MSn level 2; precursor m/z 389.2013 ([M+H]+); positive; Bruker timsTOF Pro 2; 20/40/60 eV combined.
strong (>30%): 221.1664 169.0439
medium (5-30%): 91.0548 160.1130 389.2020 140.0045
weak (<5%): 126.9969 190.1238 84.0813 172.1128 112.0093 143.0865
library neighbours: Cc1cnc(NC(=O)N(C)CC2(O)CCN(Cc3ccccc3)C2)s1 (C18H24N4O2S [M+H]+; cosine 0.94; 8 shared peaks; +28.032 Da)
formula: C20H28N4O2S
fragments: 221.1664 C13H21N2O+, 169.0439 C7H9N2OS+, 160.1130 C11H14N+, 140.0045 C5H4N2OS+, 91.0548 C7H7+
groups: alcohol, tertiary amine, urea, benzene ring, pyrrolidine, thiazole
smiles: CCCc1cnc(NC(=O)N(C)CC2(O)CCN(Cc3ccccc3)C2)s1
